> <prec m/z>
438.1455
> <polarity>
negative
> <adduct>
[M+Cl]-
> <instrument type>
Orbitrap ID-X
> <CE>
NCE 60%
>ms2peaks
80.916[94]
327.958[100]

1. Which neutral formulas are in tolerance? C14H26F4N5O2P (+0.2 ppm), C18H30FN3O2S2 (-0.6 ppm), C21H21N7O2 (+1.1 ppm), C11H30N7O5PS (-1.4 ppm), C13H31ClN5O5P (+2.4 ppm); 51 CHNOPSFCl formulas within 5 ppm
2. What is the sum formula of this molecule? C21H21N7O2
3. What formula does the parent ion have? C21H21ClN7O2-
